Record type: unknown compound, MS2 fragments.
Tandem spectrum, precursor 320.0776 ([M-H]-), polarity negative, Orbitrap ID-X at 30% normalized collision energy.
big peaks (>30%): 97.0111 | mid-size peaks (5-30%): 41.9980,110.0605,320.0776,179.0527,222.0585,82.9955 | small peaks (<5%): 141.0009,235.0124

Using [M-H]-, the arithmetic 320.0776 + 1.0073 gives 321.0849 Da for M.
My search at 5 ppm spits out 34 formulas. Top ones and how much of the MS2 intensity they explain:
C13H17F2NO4S +0.8 ppm, 99%
C16H19NO2S2 -2.6 ppm, 100%
C7H18F2N5O3PS +4.0 ppm, 99%
C16H16FNO3S +4.3 ppm, 99%
Formula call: C16H19NO2S2 | -2.6 ppm | RDBE 8
The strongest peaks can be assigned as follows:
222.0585 C11H12NO2S-, loss of C5H6S
179.0527 C10H11OS-, loss of C6H7NOS
110.0605 C6H8NO-, loss of C10H10OS2
97.0111 C5H5S-, loss of C11H13NO2S
82.9955 C4H3S-, loss of C12H15NO2S
41.9980 CNO-, loss of C15H18OS2; cyanate
Portions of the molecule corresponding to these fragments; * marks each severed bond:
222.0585 *C(=O)NC(c1cccs1)C1CCOCC1
179.0527 *C(c1cccs1)C1CCOCC1
110.0605 *NC(*)C1CCOCC1
97.0111 *c1cc(C)cs1
What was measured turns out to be Cc1csc(C(=O)NC(c2cccs2)C2CCOCC2)c1, i.e. C16H19NO2S2.
